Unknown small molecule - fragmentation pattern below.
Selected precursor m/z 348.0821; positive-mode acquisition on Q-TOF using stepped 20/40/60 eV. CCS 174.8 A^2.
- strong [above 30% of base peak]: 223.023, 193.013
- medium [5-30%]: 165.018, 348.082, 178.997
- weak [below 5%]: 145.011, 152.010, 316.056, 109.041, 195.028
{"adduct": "[M+H]+", "formula": "C16H14FN3O3S", "smiles": "c1(C(=O)OC)sc2cccc(F)c2c1CNC(=O)c1nccn1C", "name": "methyl 4-fluoro-3-{[(1-methyl-1H-imidazol-2-yl)formamido]methyl}-1-benzothiophene-2-carboxylate"}
